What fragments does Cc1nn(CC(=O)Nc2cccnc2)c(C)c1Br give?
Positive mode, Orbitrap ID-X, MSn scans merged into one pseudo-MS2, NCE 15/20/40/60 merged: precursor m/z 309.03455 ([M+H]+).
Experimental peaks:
productMz: 67.04149, intensity: 2
productMz: 79.05397, intensity: 3
productMz: 80.04926, intensity: 3, label: C5H6N+
productMz: 80.06176, intensity: 3
productMz: 81.05704, intensity: 4
productMz: 92.93328, intensity: 3
productMz: 95.06014, intensity: 3, label: C5H7N2+
productMz: 107.06010, intensity: 33, label: C6H7N2+
productMz: 108.06791, intensity: 5, label: C6H8N2+
productMz: 121.03938, intensity: 3, label: C6H5N2O+
productMz: 145.95978, intensity: 3
productMz: 159.97548, intensity: 4
productMz: 186.98644, intensity: 43, label: C6H8BrN2+
productMz: 309.03449, intensity: 100, label: C12H14BrN4O+
